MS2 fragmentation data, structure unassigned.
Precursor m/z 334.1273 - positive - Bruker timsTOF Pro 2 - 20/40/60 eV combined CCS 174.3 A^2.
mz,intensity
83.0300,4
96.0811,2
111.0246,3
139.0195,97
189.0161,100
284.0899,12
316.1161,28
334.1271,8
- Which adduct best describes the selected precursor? [M+H]+
- Give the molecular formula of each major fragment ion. 316.1161 C15H17F3NO3+, 284.0899 C14H13F3NO2+, 189.0161 C8H4F3O2+, 139.0195 C7H4FO2+
- Which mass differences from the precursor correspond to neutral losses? H2O (water) to 316.1161
- Which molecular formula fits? C15H18F3NO4
- Proposed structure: COCC1(O)CCN(C(=O)c2ccc(OC(F)F)cc2F)CC1
